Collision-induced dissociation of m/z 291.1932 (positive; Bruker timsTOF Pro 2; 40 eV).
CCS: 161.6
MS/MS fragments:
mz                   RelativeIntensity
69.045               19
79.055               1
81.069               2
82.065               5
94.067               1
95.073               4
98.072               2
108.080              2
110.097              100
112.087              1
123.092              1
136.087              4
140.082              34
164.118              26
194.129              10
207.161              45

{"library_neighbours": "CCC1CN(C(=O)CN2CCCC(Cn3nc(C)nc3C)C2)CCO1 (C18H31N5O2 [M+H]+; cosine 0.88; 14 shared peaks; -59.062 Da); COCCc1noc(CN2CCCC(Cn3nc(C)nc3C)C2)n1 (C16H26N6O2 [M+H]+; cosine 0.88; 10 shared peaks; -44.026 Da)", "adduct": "[M+H]+", "neutral_mass": "290.1855", "formula": "C14H22N6O", "precursor_ion": "C14H23N6O+", "fragments": "207.161 C11H19N4+, 140.082 C6H10N3O+, 110.097 C7H12N+", "smiles": "Cc1noc(CN2CCCC(Cn3nc(C)nc3C)C2)n1", "name": "3-[(3,5-dimethyl-1H-1,2,4-triazol-1-yl)methyl]-1-[(3-methyl-1,2,4-oxadiazol-5-yl)methyl]piperidine"}
